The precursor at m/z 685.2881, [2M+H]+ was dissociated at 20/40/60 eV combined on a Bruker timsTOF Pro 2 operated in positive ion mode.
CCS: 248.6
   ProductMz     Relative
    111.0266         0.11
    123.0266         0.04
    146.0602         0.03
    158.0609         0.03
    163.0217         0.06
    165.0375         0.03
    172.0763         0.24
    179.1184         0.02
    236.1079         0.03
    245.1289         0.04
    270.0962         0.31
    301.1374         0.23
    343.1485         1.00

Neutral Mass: 342.1402
Formula: C19H22N2O2S
Groups: amide; benzene ring; thiophene
Smiles: CC(=O)N(C)Cc1cccc(NC(=O)C2CC2c2ccc(C)s2)c1
